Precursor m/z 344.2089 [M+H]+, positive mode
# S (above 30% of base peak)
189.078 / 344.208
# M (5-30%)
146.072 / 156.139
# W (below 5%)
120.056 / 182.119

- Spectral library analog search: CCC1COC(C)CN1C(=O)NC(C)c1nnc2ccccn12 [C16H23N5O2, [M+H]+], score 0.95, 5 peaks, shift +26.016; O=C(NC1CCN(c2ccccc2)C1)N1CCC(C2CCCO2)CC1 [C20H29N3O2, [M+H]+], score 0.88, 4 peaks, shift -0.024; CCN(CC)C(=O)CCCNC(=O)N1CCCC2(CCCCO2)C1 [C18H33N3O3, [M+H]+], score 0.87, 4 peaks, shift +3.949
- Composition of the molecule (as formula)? C18H25N5O2
- Peak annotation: 189.078 C9H9N4O+, 156.139 C9H18NO+, 146.072 C8H8N3+
- Moieties: urea, pyridine, pyrrolidine
- Please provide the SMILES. CC(NC(=O)N1CCC(C2CCOCC2)C1)c1nnc2ccccn12
- Instrument: Bruker timsTOF Pro 2
- Energy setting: 20 eV
- CCS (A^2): 186.7
